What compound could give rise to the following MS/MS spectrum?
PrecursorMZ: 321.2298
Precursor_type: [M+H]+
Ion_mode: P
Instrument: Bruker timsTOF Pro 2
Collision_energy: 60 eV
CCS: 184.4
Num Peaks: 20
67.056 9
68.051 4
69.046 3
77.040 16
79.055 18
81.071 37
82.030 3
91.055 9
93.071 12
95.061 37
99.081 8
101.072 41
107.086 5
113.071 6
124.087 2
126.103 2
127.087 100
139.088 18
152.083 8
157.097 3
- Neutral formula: C17H28N4O2
- Write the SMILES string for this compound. CN(CCn1cccn1)C(=O)NC1CCOC2(CCCCC2)C1
